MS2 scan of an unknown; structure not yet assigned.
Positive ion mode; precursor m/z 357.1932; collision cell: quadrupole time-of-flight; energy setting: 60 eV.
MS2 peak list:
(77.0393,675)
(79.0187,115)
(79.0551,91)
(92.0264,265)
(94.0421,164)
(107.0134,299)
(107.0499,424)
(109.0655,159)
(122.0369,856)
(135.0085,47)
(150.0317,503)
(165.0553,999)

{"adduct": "[M+H]+", "formula": "C19H24N4O3", "smiles": "COc1ccc(OC)c(C(=O)N2CCCC(c3nnc4n3CCC4)C2)c1"}
